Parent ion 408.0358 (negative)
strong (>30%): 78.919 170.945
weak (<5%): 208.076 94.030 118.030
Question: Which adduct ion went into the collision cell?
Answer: [M-H]-
Question: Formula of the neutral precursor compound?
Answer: C20H16BrN3O2
Question: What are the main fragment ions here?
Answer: 208.076 C14H10NO-; 170.945 C6H4BrO-; 78.919 Br-
Question: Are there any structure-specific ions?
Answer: 78.919 = bromide
Question: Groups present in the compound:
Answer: amide, benzene ring, pyridine, aryl bromide
Question: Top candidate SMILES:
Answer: O=C(NN=Cc1ccncc1)c1ccc(COc2ccccc2Br)cc1
Question: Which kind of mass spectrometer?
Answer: Orbitrap ID-X
Question: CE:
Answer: 60% (normalized)
